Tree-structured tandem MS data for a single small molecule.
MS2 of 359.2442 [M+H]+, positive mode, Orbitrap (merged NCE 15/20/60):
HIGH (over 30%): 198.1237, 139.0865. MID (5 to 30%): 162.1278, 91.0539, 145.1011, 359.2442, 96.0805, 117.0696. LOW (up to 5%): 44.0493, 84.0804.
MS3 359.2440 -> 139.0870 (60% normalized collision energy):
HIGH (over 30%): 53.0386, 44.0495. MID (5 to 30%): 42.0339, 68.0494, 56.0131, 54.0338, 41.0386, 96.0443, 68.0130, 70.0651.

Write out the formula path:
C20H31N4O2+ -(C13H20N2O)-> C7H11N2O+
{"formula": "C20H30N4O2", "smiles": "CNC(=O)CN1CCC(NC(=O)N2CCC(c3ccccc3)CC2)CC1"}
